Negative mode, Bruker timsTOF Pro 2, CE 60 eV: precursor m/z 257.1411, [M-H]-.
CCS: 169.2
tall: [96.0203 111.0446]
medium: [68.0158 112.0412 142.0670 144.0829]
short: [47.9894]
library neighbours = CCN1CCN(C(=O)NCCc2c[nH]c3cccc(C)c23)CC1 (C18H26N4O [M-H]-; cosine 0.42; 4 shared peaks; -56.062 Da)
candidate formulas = C14H18N4O (+1.2 ppm), C14H26S2 (+3.0 ppm), C9H18F4N4 (+6.3 ppm), C8H20F2N4O3 (-7.6 ppm); 10 CHNOPSFCl formulas within 10 ppm
formula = C14H18N4O
fragments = 144.0829 C10H10N-; 142.0670 C10H8N-; 112.0412 C3H4N4O-; 111.0446 C4H5N3O-; 96.0203 C3H2N3O-
smiles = Cc1ccc2c(c1)CCCN2Cc1nn(C)c(=O)[nH]1
name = 1-methyl-3-[(6-methyl-1,2,3,4-tetrahydroquinolin-1-yl)methyl]-4,5-dihydro-1H-1,2,4-triazol-5-one
